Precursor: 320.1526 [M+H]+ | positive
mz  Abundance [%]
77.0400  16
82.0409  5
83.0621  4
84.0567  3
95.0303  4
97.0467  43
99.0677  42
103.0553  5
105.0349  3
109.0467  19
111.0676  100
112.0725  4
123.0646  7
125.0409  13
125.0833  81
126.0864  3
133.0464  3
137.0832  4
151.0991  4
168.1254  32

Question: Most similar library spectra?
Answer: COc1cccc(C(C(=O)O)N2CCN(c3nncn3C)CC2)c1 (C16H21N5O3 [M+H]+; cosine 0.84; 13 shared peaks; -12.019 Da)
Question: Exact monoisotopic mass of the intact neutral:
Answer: 319.1445
Question: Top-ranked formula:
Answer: C15H18FN5O2
Question: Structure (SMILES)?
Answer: Cn1cnnc1N1CCN(C(C(=O)O)c2ccccc2F)CC1
Question: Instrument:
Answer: Bruker timsTOF Pro 2
Question: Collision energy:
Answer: 60 eV
Question: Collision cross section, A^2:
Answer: 167.2
